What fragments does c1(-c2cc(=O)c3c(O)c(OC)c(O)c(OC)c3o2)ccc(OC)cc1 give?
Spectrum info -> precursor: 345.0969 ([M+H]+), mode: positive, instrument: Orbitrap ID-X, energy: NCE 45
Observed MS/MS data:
<peak_mz>132.0566 133.0643 135.0438 182.9922 198.0156 201.0027 213.0391 228.0781 256.0729 284.0682 287.0554 312.0632 315.0502 330.0737 345.0970</peak_mz>
<h>4 8 5 4 3 5 5 9 3 5 6 24 100 4 3</h>
<annotation>"" "" "" "" "" "" "" "" "C15H12O4+" "C16H12O5+" "C15H11O6+" "C17H12O6+" "C16H11O7+" "C17H14O7+" "C18H17O7+"</annotation>
